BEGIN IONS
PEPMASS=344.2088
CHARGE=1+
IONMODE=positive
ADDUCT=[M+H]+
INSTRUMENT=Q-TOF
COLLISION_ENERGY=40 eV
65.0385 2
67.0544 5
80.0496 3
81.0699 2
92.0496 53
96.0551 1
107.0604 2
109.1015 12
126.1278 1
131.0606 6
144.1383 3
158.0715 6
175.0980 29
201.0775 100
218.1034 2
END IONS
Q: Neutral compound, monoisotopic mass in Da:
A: 343.2008
Q: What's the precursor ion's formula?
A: C18H26N5O2+
Q: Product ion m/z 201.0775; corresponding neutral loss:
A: C8H17NO
Q: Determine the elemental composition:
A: C18H25N5O2
Q: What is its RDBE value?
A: 9
Q: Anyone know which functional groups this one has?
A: alcohol, urea, pyridine, pyrazole
Q: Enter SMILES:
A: O=C(NCC1(CCO)CCCC1)Nc1ccn(Cc2ccccn2)n1
